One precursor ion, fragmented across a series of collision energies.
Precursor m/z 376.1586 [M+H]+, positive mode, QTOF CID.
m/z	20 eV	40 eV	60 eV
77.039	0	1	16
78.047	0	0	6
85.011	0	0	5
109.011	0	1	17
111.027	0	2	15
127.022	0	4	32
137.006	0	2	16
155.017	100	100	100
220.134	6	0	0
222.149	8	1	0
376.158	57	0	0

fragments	155.017 C7H7O2S+; 137.006 C7H5OS+; 127.022 C6H7OS+; 111.027 C6H7S+; 109.011 C6H5S+; 77.039 C6H5+
formula	C20H25NO4S
smiles	Cc1sc(C(=O)O)cc1CN1CC(COc2ccccc2)OC(C)(C)C1
name	4-{[2,2-dimethyl-6-(phenoxymethyl)morpholin-4-yl]methyl}-5-methylthiophene-2-carboxylic acid
